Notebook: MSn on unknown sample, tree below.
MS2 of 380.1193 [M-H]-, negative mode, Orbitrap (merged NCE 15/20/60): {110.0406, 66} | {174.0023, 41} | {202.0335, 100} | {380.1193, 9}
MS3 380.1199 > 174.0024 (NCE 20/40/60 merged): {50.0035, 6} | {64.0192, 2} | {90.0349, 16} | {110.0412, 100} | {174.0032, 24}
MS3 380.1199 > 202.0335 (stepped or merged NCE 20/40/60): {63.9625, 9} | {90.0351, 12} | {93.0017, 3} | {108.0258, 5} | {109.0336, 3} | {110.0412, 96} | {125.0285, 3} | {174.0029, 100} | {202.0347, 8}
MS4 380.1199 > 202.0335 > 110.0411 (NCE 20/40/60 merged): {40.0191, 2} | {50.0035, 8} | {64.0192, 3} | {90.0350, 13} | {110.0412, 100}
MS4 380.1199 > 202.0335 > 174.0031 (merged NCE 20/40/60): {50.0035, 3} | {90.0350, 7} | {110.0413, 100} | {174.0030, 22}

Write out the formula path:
C16H19FN5O3S- -(C7H15FN4O2)-> C9H4NOS-
- Which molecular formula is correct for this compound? C16H20FN5O3S
- Which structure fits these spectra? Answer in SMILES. CCS(=O)(=O)c1cc(F)ccc1NC(=O)NC1CCCn2nc(C)nc21
